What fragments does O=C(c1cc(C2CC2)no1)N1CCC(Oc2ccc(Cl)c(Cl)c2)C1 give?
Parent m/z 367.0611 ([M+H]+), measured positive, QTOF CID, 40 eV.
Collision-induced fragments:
Big peaks (>30%): 136.0397 [C7H6NO2+] | Mid-size peaks (5-30%): 108.0449 [C6H6NO+] 80.0500 [C5H6N+] 186.9718 [C8H5Cl2O+] 70.0659 [C4H8N+] | Small peaks (<5%): 158.9770 [C7H5Cl2+] 205.0974 [C11H13N2O2+] 165.0665 [C8H9N2O2+] 229.9775 [C9H6Cl2NO2+]
